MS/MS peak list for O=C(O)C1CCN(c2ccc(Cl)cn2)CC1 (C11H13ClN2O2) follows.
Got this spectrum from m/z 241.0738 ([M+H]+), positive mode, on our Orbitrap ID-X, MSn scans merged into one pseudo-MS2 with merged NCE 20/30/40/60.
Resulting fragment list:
50.015: 56 C4H2+ / 55.054: 52 C4H7+ / 67.054: 41 C5H7+ / 75.010: 55 C5HN+ / 76.018: 365 C5H2N+ / 84.984: 44 / 93.057: 48 C6H7N+ / 111.995: 188 C5H3ClN+ /
114.010: 62 C5H5ClN+ / 129.021: 49 C5H6ClN2+ / 130.005: 492 / 131.060: 41 C8H7N2+ / 141.021: 1000 C6H6ClN2+ / 167.037: 149 C8H8ClN2+ / 169.076: 40 C11H9N2+ / 193.053: 182 C10H10ClN2+ /
195.068: 532 C10H12ClN2+ / 205.053: 147 C11H10ClN2+ / 223.063: 605 C11H12ClN2O+ / 241.074: 623 C11H14ClN2O2+
